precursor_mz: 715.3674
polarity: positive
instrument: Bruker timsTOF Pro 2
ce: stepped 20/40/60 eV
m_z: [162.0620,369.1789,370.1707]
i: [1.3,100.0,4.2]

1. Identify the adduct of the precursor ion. [2M+Na]+
2. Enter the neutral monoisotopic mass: 346.1893
3. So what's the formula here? C19H26N2O4
4. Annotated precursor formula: C38H52N4NaO8+
5. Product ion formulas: 369.1789 C19H26N2NaO4+
